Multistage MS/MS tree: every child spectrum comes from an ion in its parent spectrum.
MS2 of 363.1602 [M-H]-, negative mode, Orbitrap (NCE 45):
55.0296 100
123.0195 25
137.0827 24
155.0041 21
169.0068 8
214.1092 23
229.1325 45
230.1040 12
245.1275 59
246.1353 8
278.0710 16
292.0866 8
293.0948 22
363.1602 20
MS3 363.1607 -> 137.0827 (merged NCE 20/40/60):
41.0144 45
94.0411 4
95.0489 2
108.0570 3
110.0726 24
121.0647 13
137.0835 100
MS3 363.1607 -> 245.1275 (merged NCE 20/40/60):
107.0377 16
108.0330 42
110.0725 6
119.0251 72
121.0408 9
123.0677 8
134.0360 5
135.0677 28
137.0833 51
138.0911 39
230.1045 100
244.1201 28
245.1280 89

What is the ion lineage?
C16H23N6O2S- -(C10H14N2O2S)-> C6H9N4-
FORMULA	C16H24N6O2S
SMILES	CC(C)c1nnc(CNc2ccc(S(=O)(=O)N3CCCC3)cn2)n1C
